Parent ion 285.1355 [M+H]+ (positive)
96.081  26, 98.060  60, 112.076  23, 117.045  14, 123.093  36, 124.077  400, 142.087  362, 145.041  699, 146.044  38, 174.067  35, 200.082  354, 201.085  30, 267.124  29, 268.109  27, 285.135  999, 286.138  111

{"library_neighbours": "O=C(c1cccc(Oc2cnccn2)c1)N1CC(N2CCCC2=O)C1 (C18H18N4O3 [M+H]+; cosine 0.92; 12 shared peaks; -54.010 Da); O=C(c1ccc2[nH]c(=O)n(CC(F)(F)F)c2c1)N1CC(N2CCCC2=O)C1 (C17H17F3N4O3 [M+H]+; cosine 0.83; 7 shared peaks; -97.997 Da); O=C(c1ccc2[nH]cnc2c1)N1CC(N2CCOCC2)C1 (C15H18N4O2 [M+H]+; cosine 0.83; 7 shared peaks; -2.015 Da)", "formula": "C15H16N4O2", "fragments": "200.082 C11H10N3O+; 145.041 C8H5N2O+; 124.077 C7H10NO+; 123.093 C7H11N2+; 98.060 C5H8NO+", "name": "1-[1-(1H-indazole-7-carbonyl)azetidin-3-yl]pyrrolidin-2-one", "smiles": "O=C(c1cccc2cn[nH]c12)N1CC(N2CCCC2=O)C1", "instrument": "Bruker timsTOF Pro 2", "collision_energy": "20 eV"}
